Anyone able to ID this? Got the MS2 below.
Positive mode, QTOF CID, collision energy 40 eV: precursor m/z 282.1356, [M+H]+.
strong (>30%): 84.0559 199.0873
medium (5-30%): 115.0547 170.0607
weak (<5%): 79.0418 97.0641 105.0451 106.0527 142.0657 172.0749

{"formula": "C15H15N5O", "smiles": "Cn1nncc1CNc1ccc(Oc2ccccc2)cn1"}
